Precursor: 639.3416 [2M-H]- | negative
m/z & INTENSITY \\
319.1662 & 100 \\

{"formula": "C17H24N2O4", "instrument": "Bruker timsTOF Pro 2", "collision_energy": "40 eV", "ccs": "245.9"}
